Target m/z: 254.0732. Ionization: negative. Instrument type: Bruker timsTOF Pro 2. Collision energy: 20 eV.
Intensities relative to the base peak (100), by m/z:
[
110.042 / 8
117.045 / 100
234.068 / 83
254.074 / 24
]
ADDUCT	[M-H]-
FORMULA	C14H10FN3O
GROUPS	amide, benzene ring, pyridine, pyrazole, aryl fluoride
SMILES	O=C(Nc1ccccc1F)c1cnn2ccccc12
